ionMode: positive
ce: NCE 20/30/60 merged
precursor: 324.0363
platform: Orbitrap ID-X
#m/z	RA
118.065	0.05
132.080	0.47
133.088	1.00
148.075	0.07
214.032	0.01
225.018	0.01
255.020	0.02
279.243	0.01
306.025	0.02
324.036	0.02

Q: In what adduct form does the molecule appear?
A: [M+H]+
Q: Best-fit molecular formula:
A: C14H13NO4S2
Q: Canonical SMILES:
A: O=C(O)c1sccc1S(=O)(=O)N1CCCc2ccccc21
